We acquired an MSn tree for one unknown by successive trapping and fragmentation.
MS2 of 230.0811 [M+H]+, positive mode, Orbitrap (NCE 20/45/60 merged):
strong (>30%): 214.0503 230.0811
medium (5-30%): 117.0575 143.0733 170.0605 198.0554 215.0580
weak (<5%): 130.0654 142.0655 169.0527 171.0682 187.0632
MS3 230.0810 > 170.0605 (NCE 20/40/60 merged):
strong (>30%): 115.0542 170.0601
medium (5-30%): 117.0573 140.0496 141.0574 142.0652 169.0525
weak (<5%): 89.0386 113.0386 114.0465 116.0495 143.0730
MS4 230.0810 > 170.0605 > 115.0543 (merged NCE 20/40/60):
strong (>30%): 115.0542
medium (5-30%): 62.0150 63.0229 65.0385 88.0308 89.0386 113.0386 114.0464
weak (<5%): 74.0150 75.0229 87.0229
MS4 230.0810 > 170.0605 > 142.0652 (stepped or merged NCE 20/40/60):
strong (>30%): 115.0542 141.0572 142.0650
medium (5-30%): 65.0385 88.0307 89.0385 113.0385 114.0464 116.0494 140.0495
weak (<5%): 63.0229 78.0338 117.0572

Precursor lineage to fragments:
C13H12NO3+ -(C2H4O2)-> C11H8NO+ -(C2HNO)-> C9H7+
C13H12NO3+ -(C2H4O2)-> C11H8NO+ -(CO)-> C10H8N+
What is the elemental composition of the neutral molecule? C13H11NO3. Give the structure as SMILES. COc1ccc(C(=O)O)cc1-c1ccccn1.
